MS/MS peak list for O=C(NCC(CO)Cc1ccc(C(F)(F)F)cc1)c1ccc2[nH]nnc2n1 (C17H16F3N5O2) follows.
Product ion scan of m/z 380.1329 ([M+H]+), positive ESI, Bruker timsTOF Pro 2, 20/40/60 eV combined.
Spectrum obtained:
109.0426 | 19%; 119.0312 | 100%; 136.0516 | 20%; 147.0310 | 24%; 153.0519 | 44%; 159.0423 | 59% C8H6F3+; 164.0464 | 22%; 179.0672 | 63% C11H9F2+; 199.0737 | 53% C11H10F3+; 216.0996 | 19% C11H13F3N+; 314.1104 | 31%; 324.1318 | 18%; 352.1278 | 25%; 360.1271 | 21% C17H16F2N5O2+; 362.1228 | 30% C17H15F3N5O+; 380.1332 | 38% C17H17F3N5O2+
Ion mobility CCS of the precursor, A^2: 183.1
